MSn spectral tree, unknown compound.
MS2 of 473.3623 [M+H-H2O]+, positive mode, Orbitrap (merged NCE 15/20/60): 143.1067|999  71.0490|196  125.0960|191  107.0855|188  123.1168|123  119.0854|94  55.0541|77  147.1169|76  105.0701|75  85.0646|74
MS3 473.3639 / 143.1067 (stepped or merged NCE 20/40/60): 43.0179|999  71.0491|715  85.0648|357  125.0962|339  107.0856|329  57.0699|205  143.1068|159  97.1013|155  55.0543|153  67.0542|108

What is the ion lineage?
C30H49O4+, minus C22H34O2 gives C8H15O2+
What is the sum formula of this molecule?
C30H50O5
Chemical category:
Lipids and lipid-like molecules > Prenol lipids > Terpene glycosides
Translate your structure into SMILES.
CC(C)(O)C1CCC(C)(C2C(O)CC3(C)C4CC(O)C5C(C)(C)C(O)CCC56CC46CCC23C)O1
Proper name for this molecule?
Cycloastragenol
